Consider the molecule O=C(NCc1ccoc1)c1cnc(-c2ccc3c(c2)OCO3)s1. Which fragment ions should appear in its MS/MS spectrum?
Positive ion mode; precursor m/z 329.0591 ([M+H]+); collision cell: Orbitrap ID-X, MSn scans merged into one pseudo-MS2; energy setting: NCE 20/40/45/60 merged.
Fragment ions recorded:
57.9871=33; 81.0333=9 <C5H5O+>; 95.0490=10 <C6H7O+>; 104.0494=18; 121.0105=11; 122.0058=6; 148.0214=99 <C8H6NS+>; 176.0165=44 <C9H6NOS+>; 206.0270=100 <C10H8NO2S+>; 249.0328=22 <C11H9N2O3S+>; 261.0328=9 <C12H9N2O3S+>; 329.0589=91 <C16H13N2O4S+>
